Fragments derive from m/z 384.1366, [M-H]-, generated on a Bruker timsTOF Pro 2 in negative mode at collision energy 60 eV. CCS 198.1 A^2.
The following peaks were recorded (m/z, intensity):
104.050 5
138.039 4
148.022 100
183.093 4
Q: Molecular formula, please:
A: C18H22F3N3OS
Q: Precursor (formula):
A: C18H21F3N3OS-
Q: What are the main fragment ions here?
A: 148.022 C8H6NS-
Q: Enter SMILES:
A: Cc1ccc2sc(CN3CCCC(CNC(=O)CC(F)(F)F)C3)nc2c1
